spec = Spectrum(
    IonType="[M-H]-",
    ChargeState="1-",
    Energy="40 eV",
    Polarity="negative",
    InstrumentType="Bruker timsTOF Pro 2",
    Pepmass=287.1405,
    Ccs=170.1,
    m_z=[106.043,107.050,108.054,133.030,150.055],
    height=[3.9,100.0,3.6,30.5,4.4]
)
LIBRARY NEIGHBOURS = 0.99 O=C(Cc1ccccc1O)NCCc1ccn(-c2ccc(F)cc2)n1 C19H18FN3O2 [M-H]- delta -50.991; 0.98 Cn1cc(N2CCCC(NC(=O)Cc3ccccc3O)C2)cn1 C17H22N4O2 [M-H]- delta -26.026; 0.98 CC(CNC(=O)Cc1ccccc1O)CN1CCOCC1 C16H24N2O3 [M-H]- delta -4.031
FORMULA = C16H20N2O3
PRECURSOR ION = C16H19N2O3-
FRAGMENTS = 150.055 C8H8NO2-, 133.030 C8H5O2-, 107.050 C7H7O-, 106.043 C7H6O-
RDBE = 8
SMILES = CC1CC1N1CC(NC(=O)Cc2ccccc2O)CC1=O
NAME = 2-(2-hydroxyphenyl)-N-[1-(2-methylcyclopropyl)-5-oxopyrrolidin-3-yl]acetamide
